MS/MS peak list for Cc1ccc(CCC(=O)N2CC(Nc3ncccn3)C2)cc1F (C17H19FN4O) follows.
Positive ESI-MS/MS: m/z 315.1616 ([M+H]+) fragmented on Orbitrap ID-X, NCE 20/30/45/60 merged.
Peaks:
over 30%: 134.0711, 151.0977, 315.1619
5 to 30%: 56.0492, 97.0393, 106.0397, 108.0554, 123.0602
